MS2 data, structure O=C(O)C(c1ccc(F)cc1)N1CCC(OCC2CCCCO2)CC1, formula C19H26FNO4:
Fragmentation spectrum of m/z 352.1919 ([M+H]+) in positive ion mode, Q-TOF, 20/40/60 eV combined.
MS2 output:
strong (>30%): 97.045 125.040 153.035 352.192
medium (5-30%): 77.039 82.066 84.081 236.108
weak (<5%): 95.030 200.165 306.187
